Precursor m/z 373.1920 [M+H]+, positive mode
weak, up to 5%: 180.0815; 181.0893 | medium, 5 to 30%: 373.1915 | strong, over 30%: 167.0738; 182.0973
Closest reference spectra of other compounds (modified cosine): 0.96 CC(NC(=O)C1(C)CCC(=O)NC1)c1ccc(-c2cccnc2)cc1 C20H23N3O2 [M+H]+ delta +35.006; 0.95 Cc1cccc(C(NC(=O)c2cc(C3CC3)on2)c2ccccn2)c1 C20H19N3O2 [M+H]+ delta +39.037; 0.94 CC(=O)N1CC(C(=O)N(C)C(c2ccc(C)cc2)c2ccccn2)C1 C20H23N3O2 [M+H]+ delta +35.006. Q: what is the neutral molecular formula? C24H24N2O2. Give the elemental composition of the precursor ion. C24H25N2O2+. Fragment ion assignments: 182.0973 C13H12N+, 181.0893 C13H11N+, 167.0738 C12H9N+. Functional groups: amide, benzene ring, pyridine. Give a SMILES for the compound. Cc1ccc(C(NC(=O)COc2ccc3c(c2)CCC3)c2ccccn2)cc1. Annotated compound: 2-(2,3-dihydro-1H-inden-5-yloxy)-N-[(4-methylphenyl)(pyridin-2-yl)methyl]acetamide. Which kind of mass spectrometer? Bruker timsTOF Pro 2. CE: stepped 20/40/60 eV. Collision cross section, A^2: 196.5.
